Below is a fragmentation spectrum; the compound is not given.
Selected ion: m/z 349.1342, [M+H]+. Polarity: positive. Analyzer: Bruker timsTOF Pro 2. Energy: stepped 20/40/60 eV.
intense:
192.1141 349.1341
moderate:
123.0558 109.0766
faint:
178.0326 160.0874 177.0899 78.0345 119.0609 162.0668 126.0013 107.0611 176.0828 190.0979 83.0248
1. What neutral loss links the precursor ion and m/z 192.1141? C6H7NO2S
2. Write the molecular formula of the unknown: C16H20N4O3S
3. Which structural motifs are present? ester; methoxy; aniline nitrogen; pyrrolidine; thiazole; pyrimidine
4. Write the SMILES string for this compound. COC(=O)c1nc(C2CCCN2c2nc(C)cc(OC)n2)sc1C
